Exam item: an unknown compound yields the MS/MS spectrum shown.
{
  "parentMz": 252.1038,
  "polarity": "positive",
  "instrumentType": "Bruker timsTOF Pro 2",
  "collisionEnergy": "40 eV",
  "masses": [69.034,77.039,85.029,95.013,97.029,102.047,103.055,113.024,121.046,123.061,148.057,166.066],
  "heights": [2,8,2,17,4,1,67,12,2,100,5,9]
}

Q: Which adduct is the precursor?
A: [M+H]+
Q: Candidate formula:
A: C13H14FNO3
Q: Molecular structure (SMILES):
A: O=C(O)C1(C(=O)NCCc2ccccc2F)CC1
